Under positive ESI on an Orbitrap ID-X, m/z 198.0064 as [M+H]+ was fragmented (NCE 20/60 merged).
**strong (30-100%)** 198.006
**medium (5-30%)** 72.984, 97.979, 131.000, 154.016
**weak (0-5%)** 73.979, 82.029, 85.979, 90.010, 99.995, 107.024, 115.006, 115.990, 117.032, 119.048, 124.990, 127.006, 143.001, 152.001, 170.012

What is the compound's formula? C7H4ClN3O2
Which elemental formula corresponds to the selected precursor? C7H5ClN3O2+
Ring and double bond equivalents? 7
Tentative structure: c1(C(=O)O)cn2cc(Cl)cnc2n1
